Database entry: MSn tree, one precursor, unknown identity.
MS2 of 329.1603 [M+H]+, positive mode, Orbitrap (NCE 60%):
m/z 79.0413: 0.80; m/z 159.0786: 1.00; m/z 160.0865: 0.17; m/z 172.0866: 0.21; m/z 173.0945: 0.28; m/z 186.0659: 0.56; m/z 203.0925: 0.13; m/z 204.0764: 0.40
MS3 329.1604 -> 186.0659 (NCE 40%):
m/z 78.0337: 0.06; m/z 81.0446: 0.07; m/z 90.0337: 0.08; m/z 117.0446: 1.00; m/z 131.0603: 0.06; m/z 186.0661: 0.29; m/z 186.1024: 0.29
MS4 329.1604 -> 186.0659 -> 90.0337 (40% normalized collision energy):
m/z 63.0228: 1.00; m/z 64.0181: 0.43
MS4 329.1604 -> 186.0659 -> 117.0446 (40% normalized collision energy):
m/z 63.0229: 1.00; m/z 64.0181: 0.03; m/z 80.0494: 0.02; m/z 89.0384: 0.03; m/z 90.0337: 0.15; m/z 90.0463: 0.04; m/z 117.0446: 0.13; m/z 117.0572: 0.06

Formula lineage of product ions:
C17H21N4O3+ -(C7H13NO2)-> C10H8N3O+ -(C4H4N2O)-> C6H4N+
Q: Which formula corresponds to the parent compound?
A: C17H20N4O3
Q: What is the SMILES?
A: Cn1nc(-c2ccncc2)cc1C(=O)N1CCCCC1CC(=O)O
